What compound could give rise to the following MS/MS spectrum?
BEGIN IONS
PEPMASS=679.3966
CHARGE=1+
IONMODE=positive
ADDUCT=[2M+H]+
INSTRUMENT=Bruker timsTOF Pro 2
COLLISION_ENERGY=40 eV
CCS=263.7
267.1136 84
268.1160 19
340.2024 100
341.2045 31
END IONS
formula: C20H25N3O2
smiles: c1c(C(=O)NC(C)CC)ccc(NC(=O)CCc2ccncc2)c1C
